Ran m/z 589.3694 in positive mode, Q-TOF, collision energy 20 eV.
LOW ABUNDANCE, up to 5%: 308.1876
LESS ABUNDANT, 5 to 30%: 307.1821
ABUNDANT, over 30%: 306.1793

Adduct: [2M+Na]+
Formula: C14H25N3O3
Fragments: 306.1793 C14H25N3NaO3+
